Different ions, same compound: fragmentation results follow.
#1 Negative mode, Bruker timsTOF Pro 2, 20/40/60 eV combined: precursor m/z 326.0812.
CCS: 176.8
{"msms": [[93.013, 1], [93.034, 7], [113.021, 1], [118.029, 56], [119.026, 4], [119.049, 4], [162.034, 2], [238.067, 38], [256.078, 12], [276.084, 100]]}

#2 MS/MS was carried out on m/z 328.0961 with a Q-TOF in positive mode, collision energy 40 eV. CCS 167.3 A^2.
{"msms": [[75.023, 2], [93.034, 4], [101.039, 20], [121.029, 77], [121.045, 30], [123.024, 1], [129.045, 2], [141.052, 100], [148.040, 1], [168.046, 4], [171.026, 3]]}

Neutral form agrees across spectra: 327.0885 from 326.0812 as [M-H]-, 327.0888 from 328.0961 as [M+H]+.
{"formula": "C16H13F4NO2", "fragments": "from the [M-H]- precursor, 276.084 C15H12F2NO2-, 256.078 C15H11FNO2-, 238.067 C15H9FNO-, 118.029 C7H4NO-, 93.034 C6H5O-", "smiles": "CC(NC(=O)c1ccccc1OC(F)F)c1ccc(F)cc1F", "name": "2-(difluoromethoxy)-N-[(1R)-1-(2,4-difluorophenyl)ethyl]benzamide"}
